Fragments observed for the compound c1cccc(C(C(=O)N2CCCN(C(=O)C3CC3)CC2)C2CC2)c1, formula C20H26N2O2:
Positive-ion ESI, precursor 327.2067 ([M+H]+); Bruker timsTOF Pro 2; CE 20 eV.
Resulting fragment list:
101.108:6[C5H13N2+] 126.092:6[C7H12NO+] 127.087:6[C6H11N2O+] 131.086:57[C10H11+] 159.081:18[C11H11O+] 169.134:100[C9H17N2O+] 195.114:3[C10H15N2O2+] 259.181:28[C16H23N2O+] 309.197:3[C20H25N2O+] 327.207:68[C20H27N2O2+]
